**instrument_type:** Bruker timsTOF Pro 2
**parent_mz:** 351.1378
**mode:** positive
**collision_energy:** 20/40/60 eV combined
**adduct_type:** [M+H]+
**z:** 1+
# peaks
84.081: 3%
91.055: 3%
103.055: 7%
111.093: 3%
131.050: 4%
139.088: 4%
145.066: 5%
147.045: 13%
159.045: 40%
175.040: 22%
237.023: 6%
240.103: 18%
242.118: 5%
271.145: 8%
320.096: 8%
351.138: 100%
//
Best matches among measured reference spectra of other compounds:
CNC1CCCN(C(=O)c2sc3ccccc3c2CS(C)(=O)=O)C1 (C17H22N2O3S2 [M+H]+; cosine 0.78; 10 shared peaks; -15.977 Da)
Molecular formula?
C17H22N2O4S
Q: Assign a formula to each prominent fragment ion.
320.096 C16H18NO4S+, 271.145 C16H19N2O2+, 240.103 C15H14NO2+, 159.045 C10H7O2+, 147.045 C9H7O2+
Unsaturation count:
8
Connectivity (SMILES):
CNC1CCCN(C(=O)c2oc3ccccc3c2CS(C)(=O)=O)C1
